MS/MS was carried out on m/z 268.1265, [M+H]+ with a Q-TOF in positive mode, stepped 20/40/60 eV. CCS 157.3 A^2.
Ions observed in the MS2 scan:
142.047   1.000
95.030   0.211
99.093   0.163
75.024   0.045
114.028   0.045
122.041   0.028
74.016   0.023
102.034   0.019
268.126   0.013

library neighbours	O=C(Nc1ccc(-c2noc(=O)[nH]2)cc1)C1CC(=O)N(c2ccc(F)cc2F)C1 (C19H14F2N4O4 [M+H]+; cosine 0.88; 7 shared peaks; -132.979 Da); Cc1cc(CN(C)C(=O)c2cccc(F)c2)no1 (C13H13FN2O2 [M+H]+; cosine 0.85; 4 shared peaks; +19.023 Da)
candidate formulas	C10H16F3N3O2 (-0.9 ppm), C13H15F2N3O (+3.4 ppm), C10H19F2N3OS (-9.2 ppm); 14 CHNOPSFCl formulas within 10 ppm
formula	C13H15F2N3O
fragments	142.047 C7H6F2N+, 114.028 C6H4F2+, 99.093 C5H11N2+
smiles	C(Nc1cc(F)ccc1F)C(=O)N(CC)CCC#N
name	N-(2-cyanoethyl)-2-[(2,5-difluorophenyl)amino]-N-ethylacetamide
